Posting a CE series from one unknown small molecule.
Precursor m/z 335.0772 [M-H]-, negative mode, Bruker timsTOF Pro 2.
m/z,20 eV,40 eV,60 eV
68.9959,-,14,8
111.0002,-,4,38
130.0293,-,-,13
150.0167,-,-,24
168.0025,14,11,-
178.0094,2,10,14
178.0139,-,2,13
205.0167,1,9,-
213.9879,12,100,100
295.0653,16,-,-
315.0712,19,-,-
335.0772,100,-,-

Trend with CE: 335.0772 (C14H15ClF3N2O2-) dominant early, 213.9879 (C9H3ClF2NO-) dominant late.
{"formula": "C14H16ClF3N2O2", "smiles": "O=C(NC(c1ccc(Cl)cc1)C(F)(F)F)N1CCCC1CO"}
